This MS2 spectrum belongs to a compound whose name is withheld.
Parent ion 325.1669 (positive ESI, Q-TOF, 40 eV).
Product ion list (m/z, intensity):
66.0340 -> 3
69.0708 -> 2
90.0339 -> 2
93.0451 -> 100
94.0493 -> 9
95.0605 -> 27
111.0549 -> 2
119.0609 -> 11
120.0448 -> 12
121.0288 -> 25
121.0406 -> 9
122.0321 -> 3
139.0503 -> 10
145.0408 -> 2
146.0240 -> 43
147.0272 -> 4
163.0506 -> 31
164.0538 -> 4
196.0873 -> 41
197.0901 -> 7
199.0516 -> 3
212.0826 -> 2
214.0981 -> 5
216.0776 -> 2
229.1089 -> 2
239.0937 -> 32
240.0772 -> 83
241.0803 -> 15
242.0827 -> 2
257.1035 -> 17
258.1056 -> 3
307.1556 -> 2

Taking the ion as [M+H]+, the neutral mass is 325.1669 - 1.0073 = 324.1596 Da.
Searched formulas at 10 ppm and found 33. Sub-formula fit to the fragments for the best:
C16H25N2O3P -2.0 ppm, 92%
C17H25ClN2O2 -2.6 ppm, 82%
C18H20N4O2 +3.1 ppm, 93%
C13H21ClN8 +5.7 ppm, 83%
C11H17FN10O +7.8 ppm, 92%
Highest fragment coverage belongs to C18H20N4O2, which deviates by +3.1 ppm and has RDBE 11.
Main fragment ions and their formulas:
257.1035 C13H13N4O2+, loss of C5H8
240.0772 C13H10N3O2+, loss of C5H11N
239.0937 C13H11N4O+, loss of C5H10O
196.0873 C12H10N3+, loss of C6H11NO2
163.0506 C8H7N2O2+, loss of C10H14N2
146.0240 C8H4NO2+, loss of C10H17N3
120.0448 C7H6NO+, loss of C11H15N3O
95.0605 C5H7N2+, loss of C13H14N2O2
93.0451 C5H5N2+, loss of C13H16N2O2
Each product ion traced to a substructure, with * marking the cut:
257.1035 *NC(=O)c1ccc(NC(=O)c2ccnc(C)n2)cc1
240.0772 *C(=O)c1ccc(NC(=O)c2ccnc(C)n2)cc1
163.0506 *NC(=O)c1ccc(NC(*)=O)cc1
146.0240 *C(=O)Nc1ccc(C(*)=O)cc1
These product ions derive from c1cc(C(=O)NC2CCCC2)ccc1NC(=O)c1ccnc(C)n1, molecular formula C18H20N4O2.
